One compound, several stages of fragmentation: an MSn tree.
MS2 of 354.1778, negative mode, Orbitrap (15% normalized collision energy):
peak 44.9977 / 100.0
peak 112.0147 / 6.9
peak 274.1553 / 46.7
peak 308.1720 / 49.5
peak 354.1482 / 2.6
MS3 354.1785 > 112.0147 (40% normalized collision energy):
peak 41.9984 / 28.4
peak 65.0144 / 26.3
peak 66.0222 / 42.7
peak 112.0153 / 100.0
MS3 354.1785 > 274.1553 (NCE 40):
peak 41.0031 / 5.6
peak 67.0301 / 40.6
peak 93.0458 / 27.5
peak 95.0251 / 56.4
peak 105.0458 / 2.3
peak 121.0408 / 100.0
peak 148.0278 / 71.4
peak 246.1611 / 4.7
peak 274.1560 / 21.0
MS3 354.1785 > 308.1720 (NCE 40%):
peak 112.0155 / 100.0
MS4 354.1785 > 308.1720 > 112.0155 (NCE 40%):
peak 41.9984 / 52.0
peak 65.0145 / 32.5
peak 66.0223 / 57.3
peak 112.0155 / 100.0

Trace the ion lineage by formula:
C15H24N5O5- -(C12H22N2O3)-> C3H2N3O2-
C15H24N5O5- -(CH2O2)-> C14H22N5O3- -(C11H20N2O)-> C3H2N3O2-
{"adduct": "[M+HCOO]-", "formula": "C14H23N5O3", "smiles": "CC(C)(CNC(=O)CCn1cc([N+](=O)[O-])cn1)N1CCCC1"}
